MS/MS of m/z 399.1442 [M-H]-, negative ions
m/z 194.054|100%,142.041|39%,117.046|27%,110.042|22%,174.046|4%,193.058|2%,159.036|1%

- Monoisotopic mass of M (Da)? 400.1511
- Which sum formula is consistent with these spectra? C21H19F3N4O
- Assign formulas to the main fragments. 194.054 C9H6F2N3-, 174.046 C9H5FN3-, 142.041 C8H4N3-, 110.042 C6H5FN-
- Top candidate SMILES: O=C(Nc1ccc(F)cc1)C1CCN(c2nc(C(F)F)nc3ccccc23)CC1
- Instrument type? Bruker timsTOF Pro 2
- Energy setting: 60 eV
- Collision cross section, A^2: 200.4
